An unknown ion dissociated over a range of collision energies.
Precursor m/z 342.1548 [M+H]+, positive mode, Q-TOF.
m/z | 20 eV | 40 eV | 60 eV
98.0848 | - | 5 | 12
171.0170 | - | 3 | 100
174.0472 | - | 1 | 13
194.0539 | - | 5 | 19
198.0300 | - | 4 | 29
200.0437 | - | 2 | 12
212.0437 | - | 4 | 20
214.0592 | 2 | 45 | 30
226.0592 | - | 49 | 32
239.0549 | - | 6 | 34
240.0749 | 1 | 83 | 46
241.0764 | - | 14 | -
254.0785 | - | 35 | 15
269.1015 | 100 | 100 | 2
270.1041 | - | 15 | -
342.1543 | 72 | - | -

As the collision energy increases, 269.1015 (C12H12F3N4+) gives way to 171.0170 (C7H2F3N2+) as the dominant ion.
{"formula": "C15H18F3N5O", "smiles": "CCNC(=O)CN1CCN(c2nc(C(F)(F)F)ccc2C#N)CC1"}
